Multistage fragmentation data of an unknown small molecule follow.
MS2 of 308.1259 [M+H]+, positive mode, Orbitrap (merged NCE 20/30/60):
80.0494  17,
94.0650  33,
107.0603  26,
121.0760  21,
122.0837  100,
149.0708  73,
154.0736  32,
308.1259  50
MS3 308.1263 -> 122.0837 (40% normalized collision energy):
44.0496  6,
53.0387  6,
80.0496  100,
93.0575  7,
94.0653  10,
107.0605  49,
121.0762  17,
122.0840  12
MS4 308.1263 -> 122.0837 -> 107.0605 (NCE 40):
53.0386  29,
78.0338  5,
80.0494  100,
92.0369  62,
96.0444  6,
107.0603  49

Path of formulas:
C15H14N7O+ -(C8H4N5O)-> C7H10N2+ -(CH3)-> C6H7N2+
- Elemental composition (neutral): C15H13N7O
- Elucidated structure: c1(-c2ccnc(N(C)C)c2)nc(-c2cnc3cnccn23)no1
